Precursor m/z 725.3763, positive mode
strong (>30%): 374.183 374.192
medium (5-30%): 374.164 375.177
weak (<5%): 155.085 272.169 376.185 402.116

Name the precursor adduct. [2M+Na]+
Neutral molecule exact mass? 351.1947
So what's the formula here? C21H25N3O2
What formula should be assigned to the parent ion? C42H50N6NaO4+
Putative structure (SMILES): Cc1cccc(C(C)C)c1NC(=O)C1CC(=O)N(Cc2ccccn2)C1
Instrument: Bruker timsTOF Pro 2
CE: 60 eV
CCS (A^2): 253.7
